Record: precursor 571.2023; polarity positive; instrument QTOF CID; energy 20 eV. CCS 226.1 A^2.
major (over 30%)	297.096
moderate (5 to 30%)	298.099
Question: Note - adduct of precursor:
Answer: [2M+Na]+
Question: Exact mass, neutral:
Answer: 274.1066
Question: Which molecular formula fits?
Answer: C13H14N4O3
Question: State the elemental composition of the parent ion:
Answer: C26H28N8NaO6+
Question: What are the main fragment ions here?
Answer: 297.096 C13H14N4NaO3+
